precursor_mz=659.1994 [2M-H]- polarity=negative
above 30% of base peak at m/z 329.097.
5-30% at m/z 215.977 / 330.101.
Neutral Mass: 330.1050
Formula: C14H19FN2O4S
Smiles: CN(C1CCCCC1)S(=O)(=O)Nc1ccc(F)c(C(=O)O)c1
Instrument: Bruker timsTOF Pro 2
Collision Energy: 20 eV
Ccs: 240.0
